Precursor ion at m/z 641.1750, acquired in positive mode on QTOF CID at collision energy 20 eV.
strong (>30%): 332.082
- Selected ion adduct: [2M+Na]+
- MolecularFormula: C14H13F2N3O3
